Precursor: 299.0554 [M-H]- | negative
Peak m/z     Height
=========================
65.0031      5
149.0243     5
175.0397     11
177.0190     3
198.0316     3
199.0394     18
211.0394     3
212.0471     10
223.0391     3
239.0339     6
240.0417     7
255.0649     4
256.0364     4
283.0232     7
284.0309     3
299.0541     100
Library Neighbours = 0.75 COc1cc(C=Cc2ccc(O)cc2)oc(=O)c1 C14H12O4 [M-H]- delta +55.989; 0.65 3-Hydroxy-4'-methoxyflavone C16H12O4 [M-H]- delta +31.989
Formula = C16H12O6
Class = Isoflavonoids / Isoflav-2-enes
Np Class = Shikimates and Phenylpropanoids / Isoflavonoids
Smiles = COc1cc(O)cc2occ(-c3ccc(O)cc3O)c(=O)c12
Name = Barpisoflavone A
Instrument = Orbitrap ID-X
Collision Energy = stepped or merged NCE 20/45/60
